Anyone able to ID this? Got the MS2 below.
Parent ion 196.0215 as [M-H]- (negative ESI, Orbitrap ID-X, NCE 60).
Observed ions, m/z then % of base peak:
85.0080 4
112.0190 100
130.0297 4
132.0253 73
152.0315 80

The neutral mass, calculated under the [M-H]- assumption, is 196.0215 + 1.0073 = 197.0288 Da.
Within 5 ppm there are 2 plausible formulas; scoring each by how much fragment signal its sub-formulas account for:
C9H5F2NO2 -0.3 ppm, 100%
C4H6ClF2N5 +4.0 ppm, 68%
Flag: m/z 152.0315 has no C4H6ClF2N5-derived formula; C9H5F2NO2 gives C8H4F2N-.
best_formula=C9H5F2NO2 ppm_error=-0.3 rdbe=7
Sub-formulas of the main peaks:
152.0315 C8H4F2N-, loss of carbon dioxide (CO2)
132.0253 C8H3FN-, loss of CHFO2
130.0297 C8H4NO-, loss of CF2O
112.0190 C8H2N-, loss of CH2F2O2
Interpreted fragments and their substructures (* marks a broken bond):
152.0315 *c1cc2c(F)c(F)ccc2[nH]1
The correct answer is 4,5-DIFLUORO-1H-INDOLE-2-CARBOXYLIC ACID, C9H5F2NO2, SMILES O=C(O)c1cc2c(F)c(F)ccc2[nH]1.
